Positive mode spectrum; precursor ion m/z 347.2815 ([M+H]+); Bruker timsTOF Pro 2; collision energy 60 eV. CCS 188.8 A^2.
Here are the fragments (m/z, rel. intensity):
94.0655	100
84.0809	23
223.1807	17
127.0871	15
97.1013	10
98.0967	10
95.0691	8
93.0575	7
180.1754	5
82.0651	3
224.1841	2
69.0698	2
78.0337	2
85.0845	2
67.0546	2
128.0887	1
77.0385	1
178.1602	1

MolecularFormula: C20H34N4O. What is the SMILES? CN(Cc1cccn1C)C(=O)NC1CCN(CC2CCCCC2)CC1.
